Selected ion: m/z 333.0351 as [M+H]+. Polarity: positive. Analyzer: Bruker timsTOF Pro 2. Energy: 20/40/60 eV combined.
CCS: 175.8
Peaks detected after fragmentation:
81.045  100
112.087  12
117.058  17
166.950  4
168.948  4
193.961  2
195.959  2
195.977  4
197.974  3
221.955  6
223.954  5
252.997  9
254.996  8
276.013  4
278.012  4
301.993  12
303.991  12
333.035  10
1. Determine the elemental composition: C14H13BrN4O
2. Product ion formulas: 301.993 C13H9BrN3O+, 252.997 C10H10BrN2O+, 117.058 C8H7N+, 112.087 C5H10N3+, 81.045 C4H5N2+
3. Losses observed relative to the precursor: CH5N (methylamine) to 301.993
4. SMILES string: CN(Cc1c[nH]cn1)C(=O)c1cc2cc(Br)ccc2[nH]1
